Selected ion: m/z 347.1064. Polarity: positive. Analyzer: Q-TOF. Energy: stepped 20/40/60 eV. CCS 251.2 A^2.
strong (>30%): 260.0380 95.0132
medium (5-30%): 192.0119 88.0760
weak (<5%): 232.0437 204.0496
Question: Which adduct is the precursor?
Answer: [M+H]+
Question: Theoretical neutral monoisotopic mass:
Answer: 346.0987
Question: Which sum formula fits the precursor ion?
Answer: C17H19N2O4S+
Question: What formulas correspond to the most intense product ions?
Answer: 260.0380 C13H10NO3S+, 192.0119 C9H6NO2S+, 95.0132 C5H3O2+, 88.0760 C4H10NO+
Question: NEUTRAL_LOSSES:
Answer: C4H9NO (morpholine) to 260.0380
Question: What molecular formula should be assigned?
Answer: C17H18N2O4S
Question: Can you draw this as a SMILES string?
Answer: O=C(Nc1sc2c(c1C(=O)N1CCOCC1)CCC2)c1ccco1
